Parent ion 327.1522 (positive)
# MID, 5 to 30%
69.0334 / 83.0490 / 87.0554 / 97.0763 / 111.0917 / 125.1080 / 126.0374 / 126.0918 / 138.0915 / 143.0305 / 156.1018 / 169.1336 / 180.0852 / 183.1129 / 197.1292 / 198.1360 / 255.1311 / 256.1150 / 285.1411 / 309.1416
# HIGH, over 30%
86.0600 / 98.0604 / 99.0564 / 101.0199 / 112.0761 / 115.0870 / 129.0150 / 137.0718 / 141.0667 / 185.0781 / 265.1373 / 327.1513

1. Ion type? [M+H]+
2. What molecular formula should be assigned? C16H20F2N2O3
3. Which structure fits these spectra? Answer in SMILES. CC(C)C(Oc1ccc(F)cc1F)C(=O)N1CCNC(=O)CC1
4. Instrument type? Bruker timsTOF Pro 2
5. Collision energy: stepped 20/40/60 eV
6. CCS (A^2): 171.4
